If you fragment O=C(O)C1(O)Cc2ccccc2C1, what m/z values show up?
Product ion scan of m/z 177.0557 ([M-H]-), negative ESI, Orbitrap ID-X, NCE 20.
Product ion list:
159.0445 (100), 115.0548 (94), 177.0550 (60), 131.0497 (6), 105.0705 (6)
